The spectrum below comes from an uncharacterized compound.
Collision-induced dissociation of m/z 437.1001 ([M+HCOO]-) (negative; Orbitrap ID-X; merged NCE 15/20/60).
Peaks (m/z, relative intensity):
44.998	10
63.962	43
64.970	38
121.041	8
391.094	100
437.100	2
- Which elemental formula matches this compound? C16H19F3N2O4S
- Groups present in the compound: amide; pyridine; trifluoromethyl
- Structure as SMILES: C(F)(F)(F)COc1ccc(CNC(=O)C2CC23CCS(=O)(=O)CC3)cn1
